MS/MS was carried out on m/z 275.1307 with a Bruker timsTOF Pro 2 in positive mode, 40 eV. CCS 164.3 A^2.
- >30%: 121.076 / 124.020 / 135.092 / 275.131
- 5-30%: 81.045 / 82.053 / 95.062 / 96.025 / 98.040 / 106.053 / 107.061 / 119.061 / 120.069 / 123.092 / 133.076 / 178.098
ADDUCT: [M+H]+
FRAGMENTS: 135.092 C8H11N2+; 133.076 C8H9N2+; 124.020 C6H3FNO+; 121.076 C7H9N2+; 120.069 C7H8N2+
FORMULA: C14H15FN4O
SMILES: O=C(NCC1CCc2nccn2C1)c1ccncc1F
